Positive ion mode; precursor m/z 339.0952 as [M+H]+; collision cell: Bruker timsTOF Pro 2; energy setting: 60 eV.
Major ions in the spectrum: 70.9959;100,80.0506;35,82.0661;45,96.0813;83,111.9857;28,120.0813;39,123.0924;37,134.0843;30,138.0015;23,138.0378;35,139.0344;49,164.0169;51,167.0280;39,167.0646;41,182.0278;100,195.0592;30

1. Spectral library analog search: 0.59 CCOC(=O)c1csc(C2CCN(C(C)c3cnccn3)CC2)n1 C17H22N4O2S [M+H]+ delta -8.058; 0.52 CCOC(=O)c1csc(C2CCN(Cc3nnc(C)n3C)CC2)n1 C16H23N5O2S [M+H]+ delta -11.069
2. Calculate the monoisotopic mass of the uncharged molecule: 338.0871
3. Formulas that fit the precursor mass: C14H18N4O2S2 (+2.4 ppm), C16H16F2N2O2S (-6.3 ppm), C7H21ClFN6O2PS (+6.6 ppm), C7H18F3N6O2PS (-6.6 ppm); 101 CHNOPSFCl formulas within 10 ppm
4. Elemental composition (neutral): C14H18N4O2S2
5. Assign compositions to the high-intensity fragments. 182.0278 C8H8NO2S+; 167.0646 C8H11N2S+; 164.0169 C8H6NOS+; 96.0813 C6H10N+; 82.0661 C5H8N+
6. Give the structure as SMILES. C1CC(c2nc(C(=O)OCC)cs2)CCN1Cc1csnn1
